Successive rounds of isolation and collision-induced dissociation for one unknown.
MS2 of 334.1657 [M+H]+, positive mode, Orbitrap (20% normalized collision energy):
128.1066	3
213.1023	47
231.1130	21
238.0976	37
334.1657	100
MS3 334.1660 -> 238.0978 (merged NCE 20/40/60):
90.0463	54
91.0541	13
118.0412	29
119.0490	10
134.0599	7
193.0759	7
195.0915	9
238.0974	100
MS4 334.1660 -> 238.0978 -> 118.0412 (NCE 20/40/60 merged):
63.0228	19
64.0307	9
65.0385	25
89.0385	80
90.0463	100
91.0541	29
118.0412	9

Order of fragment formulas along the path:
C19H20N5O+ -(C5H8N2)-> C14H12N3O+ -(C6H6N3)-> C8H6O+
{"formula": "C19H19N5O", "smiles": "Cc1cc(C)n(Cc2cccc(C(=O)NN=Cc3cccnc3)c2)n1"}
